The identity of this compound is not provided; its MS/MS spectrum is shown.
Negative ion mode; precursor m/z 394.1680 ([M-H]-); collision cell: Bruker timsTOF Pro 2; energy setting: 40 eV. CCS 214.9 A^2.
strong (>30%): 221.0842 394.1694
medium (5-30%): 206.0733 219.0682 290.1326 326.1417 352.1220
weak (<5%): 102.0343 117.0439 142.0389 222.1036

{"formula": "C24H21N5O", "smiles": "O=C(Nc1cccc(CNc2nc(-c3ccncc3)nc3ccccc23)c1)C1CC1", "name": "N-[3-({[2-(pyridin-4-yl)quinazolin-4-yl]amino}methyl)phenyl]cyclopropanecarboxamide"}
